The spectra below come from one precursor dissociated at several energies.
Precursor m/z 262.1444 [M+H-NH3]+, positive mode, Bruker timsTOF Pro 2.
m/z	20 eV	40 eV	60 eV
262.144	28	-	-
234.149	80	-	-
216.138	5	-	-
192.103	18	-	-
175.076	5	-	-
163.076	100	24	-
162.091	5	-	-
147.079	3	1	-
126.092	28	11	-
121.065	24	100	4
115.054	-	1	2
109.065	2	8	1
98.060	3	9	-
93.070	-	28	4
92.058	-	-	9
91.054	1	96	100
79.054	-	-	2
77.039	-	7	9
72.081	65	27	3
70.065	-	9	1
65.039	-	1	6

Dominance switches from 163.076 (C10H11O2+) to 91.054 (C7H7+) across the collision energy range.
What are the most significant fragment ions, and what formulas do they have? 234.149 C14H20NO2+, 192.103 C11H14NO2+, 163.076 C10H11O2+, 126.092 C7H12NO+, 121.065 C8H9O+, 93.070 C7H9+, 91.054 C7H7+, 72.081 C4H10N+
Determine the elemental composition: C15H22N2O3
Candidate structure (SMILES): Cc1cccc(OCCC(=O)NCC(C)(C)C(N)=O)c1
Identify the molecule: 2,2-dimethyl-3-[3-(3-methylphenoxy)propanamido]propanamide
